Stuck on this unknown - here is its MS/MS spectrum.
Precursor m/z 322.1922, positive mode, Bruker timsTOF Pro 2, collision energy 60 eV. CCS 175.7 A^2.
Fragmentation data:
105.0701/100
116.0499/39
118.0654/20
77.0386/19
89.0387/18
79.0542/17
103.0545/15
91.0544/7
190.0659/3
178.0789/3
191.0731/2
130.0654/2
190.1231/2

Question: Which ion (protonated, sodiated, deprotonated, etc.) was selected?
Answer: [M+H]+
Question: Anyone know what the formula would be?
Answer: C20H23N3O
Question: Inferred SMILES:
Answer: N#Cc1cccc(CNCc2ccccc2CN2CCOCC2)c1
